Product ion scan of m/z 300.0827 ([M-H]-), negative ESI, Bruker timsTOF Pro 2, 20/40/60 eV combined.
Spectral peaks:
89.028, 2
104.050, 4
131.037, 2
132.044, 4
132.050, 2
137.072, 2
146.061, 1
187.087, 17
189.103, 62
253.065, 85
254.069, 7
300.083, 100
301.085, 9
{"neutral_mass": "301.0896", "precursor_ion": "C12H15FN3O3S-", "fragments": "253.065 C11H13N2O3S-; 189.103 C11H13N2O-; 187.087 C11H11N2O-; 132.044 C8H6NO-", "formula": "C12H16FN3O3S", "rdbe": "6", "groups": "amide; secondary amine; sulfonamide; benzene ring; piperazine; aryl fluoride", "smiles": "CNS(=O)(=O)c1cc(C(=O)N2CCNCC2)ccc1F"}
